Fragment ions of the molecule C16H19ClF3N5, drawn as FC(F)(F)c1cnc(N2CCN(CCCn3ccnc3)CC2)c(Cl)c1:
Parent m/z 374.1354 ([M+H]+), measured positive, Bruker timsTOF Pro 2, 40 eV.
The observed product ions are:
(278.068 999) [C11H12ClF3N3+]
(306.099 889) [C13H16ClF3N3+]
(249.041 683) [C10H9ClF3N2+]
(84.082 587) [C5H10N+]
(223.025 513) [C8H7ClF3N2+]
(251.056 239) [C10H11ClF3N2+]
(263.044 177)
(247.025 66) [C10H7ClF3N2+]
(82.066 61) [C5H8N+]
(221.009 49) [C8H5ClF3N2+]
(235.025 35) [C9H7ClF3N2+]
(258.061 26) [C11H11ClF2N3+]
